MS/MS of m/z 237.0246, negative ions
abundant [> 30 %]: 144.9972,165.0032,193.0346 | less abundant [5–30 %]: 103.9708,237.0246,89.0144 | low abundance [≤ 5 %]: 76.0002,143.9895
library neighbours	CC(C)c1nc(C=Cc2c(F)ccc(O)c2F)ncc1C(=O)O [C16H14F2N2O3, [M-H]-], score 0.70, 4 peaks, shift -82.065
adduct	[M-H]-
formula	C8H9ClF2N2O2
fragments	193.0346 C7H8ClF2N2-; 165.0032 C5H4ClF2N2-; 144.9972 C5H3ClFN2-
rdbe	4
smiles	Cc1c(Cl)c(C(F)F)nn1C(C)C(=O)O
instrument	Orbitrap ID-X, MSn scans merged into one pseudo-MS2
collision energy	stepped or merged NCE 20/30/40/60
